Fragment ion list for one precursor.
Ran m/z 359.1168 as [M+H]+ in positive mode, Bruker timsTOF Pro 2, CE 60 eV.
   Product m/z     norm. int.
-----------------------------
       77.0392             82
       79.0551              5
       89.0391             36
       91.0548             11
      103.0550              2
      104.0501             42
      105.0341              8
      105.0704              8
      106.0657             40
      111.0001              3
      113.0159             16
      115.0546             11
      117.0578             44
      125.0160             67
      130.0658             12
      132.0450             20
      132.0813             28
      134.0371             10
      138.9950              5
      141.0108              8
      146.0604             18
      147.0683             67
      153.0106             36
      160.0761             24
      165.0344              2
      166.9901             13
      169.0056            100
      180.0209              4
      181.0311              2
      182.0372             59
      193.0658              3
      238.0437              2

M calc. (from [M+H]+): 359.1168 - 1.0073 = 358.1095 Da
A 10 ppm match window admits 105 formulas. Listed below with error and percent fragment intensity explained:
C11H19N8O2PS +1.7 ppm, 100%
C14H16F2N4O5 +1.8 ppm, 99%
C19H19ClN2O3 +3.1 ppm, 100%
C18H19N2O4P +3.6 ppm, 99%
Both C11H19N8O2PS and C19H19ClN2O3 rationalize the MS/MS pattern to the same extent, and the correct formula is C19H19ClN2O3 (+3.1 ppm, RDBE 11).
Fragments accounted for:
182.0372 C9H9ClNO+, loss of C10H11NO2
169.0056 C8H6ClO2+, loss of C11H14N2O
153.0106 C8H6ClO+, loss of C11H14N2O2
125.0160 C7H6Cl+, loss of C12H14N2O3; chlorobenzyl
117.0578 C8H7N+, loss of C11H13ClNO3
106.0657 C7H8N+, loss of C12H12ClNO3
104.0501 C7H6N+, loss of C12H14ClNO3
89.0391 C7H5+, loss of C12H15ClN2O3
77.0392 C6H5+, loss of C13H15ClN2O3; phenyl
Formula C19H19ClN2O3 - structure CN(Cc1c(Cl)cccc1C(=O)O)C1CCN(c2ccccc2)C1=O.
Any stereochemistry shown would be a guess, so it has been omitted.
